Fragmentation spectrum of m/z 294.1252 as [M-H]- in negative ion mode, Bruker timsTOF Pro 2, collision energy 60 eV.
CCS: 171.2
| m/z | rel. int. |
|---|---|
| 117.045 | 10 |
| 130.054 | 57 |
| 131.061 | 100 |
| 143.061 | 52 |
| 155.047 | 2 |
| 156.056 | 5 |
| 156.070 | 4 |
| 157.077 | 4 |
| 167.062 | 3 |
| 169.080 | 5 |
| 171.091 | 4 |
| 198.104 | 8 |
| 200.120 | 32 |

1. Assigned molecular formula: C17H17N3O2
2. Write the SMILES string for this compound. O=C(c1ccoc1)N1CCCC(c2nc3ccccc3[nH]2)C1
3. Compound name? 2-[1-(furan-3-carbonyl)piperidin-3-yl]-1H-1,3-benzodiazole
